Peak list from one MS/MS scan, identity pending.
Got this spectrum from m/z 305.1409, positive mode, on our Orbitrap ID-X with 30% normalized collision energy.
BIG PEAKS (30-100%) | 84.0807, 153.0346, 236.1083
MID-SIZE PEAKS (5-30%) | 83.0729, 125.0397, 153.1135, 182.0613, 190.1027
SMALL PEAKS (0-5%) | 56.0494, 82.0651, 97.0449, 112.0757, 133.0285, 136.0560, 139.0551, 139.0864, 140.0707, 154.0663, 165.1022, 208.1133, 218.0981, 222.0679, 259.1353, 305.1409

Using [M+H]+, the arithmetic 305.1409 - 1.0073 gives 304.1336 Da for M.
Within 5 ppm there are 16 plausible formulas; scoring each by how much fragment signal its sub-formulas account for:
C15H17FN4O2 +0.2 ppm, 100%
C16H21N2O2P -1.5 ppm, 84%
C10H18ClFN8 +3.0 ppm, 93%
C12H18F2N4O3 -3.5 ppm, 96%
Taking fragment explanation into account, C15H17FN4O2 ranks highest (+0.2 ppm; RDBE 9).
Fragment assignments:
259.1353 C14H16FN4+, loss of formic acid (or H2O + CO) (CH2O2)
236.1083 C13H15FNO2+, loss of C2H3N3
190.1027 C12H13FN+, loss of C3H5N3O2
182.0613 C9H9FNO2+, loss of C6H9N3
153.1135 C7H13N4+, loss of C8H5FO2
153.0346 C8H6FO2+, loss of C7H12N4
125.0397 C7H6FO+, loss of C8H12N4O
84.0807 C5H10N+, loss of C10H8FN3O2; tetrahydropyridinium (piperidine type)
83.0729 C5H9N+, loss of C10H9FN3O2
Proposed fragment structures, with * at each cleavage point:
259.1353 *C(c1ccccc1F)N1CCCC(n2cncn2)C1
236.1083 *C1CCCN(C(C(=O)O)c2ccccc2F)C1
190.1027 *C1CCCN(C(*)c2ccccc2F)C1
153.1135 *N1CCCC(n2cncn2)C1
Annotated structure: 2-(2-fluorophenyl)-2-[3-(1H-1,2,4-triazol-1-yl)piperidin-1-yl]acetic acid (C15H17FN4O2), O=C(O)C(c1ccccc1F)N1CCCC(n2cncn2)C1
